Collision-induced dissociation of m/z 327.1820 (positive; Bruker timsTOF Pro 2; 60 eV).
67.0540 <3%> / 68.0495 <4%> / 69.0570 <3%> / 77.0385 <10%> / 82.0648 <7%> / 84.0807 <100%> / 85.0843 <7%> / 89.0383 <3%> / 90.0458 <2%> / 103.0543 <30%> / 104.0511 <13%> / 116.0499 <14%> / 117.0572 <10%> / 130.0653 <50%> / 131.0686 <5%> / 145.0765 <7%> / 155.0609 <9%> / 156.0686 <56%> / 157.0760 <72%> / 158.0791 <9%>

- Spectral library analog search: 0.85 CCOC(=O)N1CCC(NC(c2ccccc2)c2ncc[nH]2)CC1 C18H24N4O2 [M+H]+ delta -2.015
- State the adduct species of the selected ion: [M+H]+
- Mass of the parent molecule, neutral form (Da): 326.1743
- Candidate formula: C18H22N4O2
- Number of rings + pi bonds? 10
- Annotated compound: 1-acetyl-3-methyl-N-[(1-phenyl-1H-imidazol-2-yl)methyl]pyrrolidine-3-carboxamide
- SMILES: CC(=O)N1CCC(C)(C(=O)NCc2nccn2-c2ccccc2)C1
